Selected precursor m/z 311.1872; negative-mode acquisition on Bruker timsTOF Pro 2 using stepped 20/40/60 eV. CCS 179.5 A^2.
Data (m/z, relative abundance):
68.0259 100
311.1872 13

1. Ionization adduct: [M-H]-
2. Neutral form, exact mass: 312.1950
3. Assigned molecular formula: C18H24N4O
4. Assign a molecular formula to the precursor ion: C18H23N4O-
5. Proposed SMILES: C(C)(C)CC1(CNC(=O)c2ccccc2Cn2cncn2)CC1
